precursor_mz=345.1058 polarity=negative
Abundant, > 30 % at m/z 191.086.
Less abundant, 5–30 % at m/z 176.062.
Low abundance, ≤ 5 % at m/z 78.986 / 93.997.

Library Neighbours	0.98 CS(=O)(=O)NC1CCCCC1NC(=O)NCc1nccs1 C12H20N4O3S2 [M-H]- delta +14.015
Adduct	[M-H]-
Neutral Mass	346.1133
Formula	C13H22N4O3S2
Fragments	191.086 C7H15N2O2S-, 176.062 C6H12N2O2S-
Groups	sulfonamide, urea, thiazole
Name	1-(2-methanesulfonamidocyclohexyl)-3-[1-(1,3-thiazol-2-yl)ethyl]urea
Smiles	CC(NC(=O)NC1CCCCC1NS(C)(=O)=O)c1nccs1
Instrument	Bruker timsTOF Pro 2
Collision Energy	40 eV
Ccs	180.0
